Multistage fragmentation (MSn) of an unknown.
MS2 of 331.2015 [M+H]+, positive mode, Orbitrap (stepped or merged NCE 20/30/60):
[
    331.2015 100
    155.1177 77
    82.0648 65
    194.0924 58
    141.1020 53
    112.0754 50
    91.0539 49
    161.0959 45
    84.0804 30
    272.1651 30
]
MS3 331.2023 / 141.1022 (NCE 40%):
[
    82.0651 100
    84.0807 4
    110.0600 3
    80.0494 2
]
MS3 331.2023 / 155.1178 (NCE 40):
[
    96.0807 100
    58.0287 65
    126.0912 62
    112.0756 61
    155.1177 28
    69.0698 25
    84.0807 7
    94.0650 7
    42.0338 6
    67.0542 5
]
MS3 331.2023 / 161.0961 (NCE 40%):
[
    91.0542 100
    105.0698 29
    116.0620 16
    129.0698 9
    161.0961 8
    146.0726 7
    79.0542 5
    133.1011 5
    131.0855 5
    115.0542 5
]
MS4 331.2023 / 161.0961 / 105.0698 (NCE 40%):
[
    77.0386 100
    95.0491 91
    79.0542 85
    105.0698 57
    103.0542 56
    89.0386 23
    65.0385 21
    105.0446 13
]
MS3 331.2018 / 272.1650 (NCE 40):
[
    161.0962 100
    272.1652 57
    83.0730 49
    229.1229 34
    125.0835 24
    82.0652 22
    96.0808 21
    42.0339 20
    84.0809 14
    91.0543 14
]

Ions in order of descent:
C19H27N2O3+, minus C12H14O2 gives C7H13N2O+
C19H27N2O3+, minus C11H12O2 gives C8H15N2O+
C19H27N2O3+, minus C8H14N2O2 gives C11H13O+, minus C3H4O gives C8H9+
C19H27N2O3+, minus C2H5NO gives C17H22NO2+
Q: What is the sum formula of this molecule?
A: C19H26N2O3
Q: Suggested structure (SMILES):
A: CNC(=O)C1CCN(C(=O)COc2ccc3c(c2)CCCC3)CC1
